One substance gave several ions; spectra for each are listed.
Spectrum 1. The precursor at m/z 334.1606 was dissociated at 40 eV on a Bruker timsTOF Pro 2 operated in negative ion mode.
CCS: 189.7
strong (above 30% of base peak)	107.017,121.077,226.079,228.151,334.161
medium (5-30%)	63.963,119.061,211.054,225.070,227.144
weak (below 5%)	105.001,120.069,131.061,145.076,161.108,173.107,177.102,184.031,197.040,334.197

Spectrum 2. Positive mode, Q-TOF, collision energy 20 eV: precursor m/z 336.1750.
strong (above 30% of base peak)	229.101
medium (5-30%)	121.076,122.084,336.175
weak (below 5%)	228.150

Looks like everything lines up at 335.1679 from 334.1606 as [M-H]-, 335.1677 from 336.1750 as [M+H]+ neutral.
1. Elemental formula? C17H25N3O2S
2. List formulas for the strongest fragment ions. from the [M-H]- precursor, 228.151 C14H18N3-; 226.079 C10H14N2O2S-; 225.070 C10H13N2O2S-; 121.077 C7H9N2-; 107.017 C3H7O2S-
3. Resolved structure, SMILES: CCCS(=O)(=O)Nc1cccc(NC2CCCC(C#N)C2)c1C
